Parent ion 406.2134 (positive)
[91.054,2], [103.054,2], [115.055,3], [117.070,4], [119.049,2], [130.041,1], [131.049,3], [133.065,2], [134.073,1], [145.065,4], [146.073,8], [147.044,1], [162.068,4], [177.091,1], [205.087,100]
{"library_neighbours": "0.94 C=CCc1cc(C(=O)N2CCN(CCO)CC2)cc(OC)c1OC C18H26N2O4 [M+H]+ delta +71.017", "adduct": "[M+H]+", "neutral_mass": "405.2052", "formula": "C24H27N3O3", "fragments": "205.087 C12H13O3+; 145.065 C10H9O+; 117.070 C9H9+", "smiles": "C=CCc1cc(C(=O)N2CCN(Cc3ccc(C#N)cc3)CC2)cc(OC)c1OC", "name": "4-({4-[3,4-dimethoxy-5-(prop-2-en-1-yl)benzoyl]piperazin-1-yl}methyl)benzonitrile", "instrument": "Bruker timsTOF Pro 2", "collision_energy": "40 eV", "ccs": "212.5"}
